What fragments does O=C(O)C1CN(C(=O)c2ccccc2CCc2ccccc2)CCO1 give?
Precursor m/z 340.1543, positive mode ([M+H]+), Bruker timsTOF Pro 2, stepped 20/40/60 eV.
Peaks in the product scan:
**intense (30-100%)** 103.055, 131.050, 209.097
**moderate (5-30%)** 77.039, 91.055, 165.070, 191.086, 194.073, 340.155
**faint (0-5%)** 166.078, 179.086, 181.101, 294.149
Collision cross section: 174.3
